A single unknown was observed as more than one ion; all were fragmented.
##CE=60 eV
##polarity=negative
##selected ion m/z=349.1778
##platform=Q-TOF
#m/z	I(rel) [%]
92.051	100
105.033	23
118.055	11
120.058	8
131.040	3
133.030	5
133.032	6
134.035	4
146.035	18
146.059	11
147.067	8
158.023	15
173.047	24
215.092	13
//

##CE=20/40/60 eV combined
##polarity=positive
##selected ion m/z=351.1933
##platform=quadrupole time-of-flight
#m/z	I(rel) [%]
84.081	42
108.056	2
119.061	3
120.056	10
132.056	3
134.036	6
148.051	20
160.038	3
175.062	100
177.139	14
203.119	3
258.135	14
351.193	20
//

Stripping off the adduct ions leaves 350.1851 from 349.1778 as [M-H]-; 350.1860 from 351.1933 as [M+H]+.
MolecularFormula:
C19H22N6O
What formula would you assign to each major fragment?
from the [M+H]+ precursor, 258.135 C13H16N5O+, 177.139 C11H17N2+, 175.062 C8H7N4O+, 148.051 C7H6N3O+, 84.081 C5H10N+
Suggested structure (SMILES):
Cn1cc(-c2n[nH]cc2C(=O)N2CCCC(Nc3ccccc3)C2)cn1
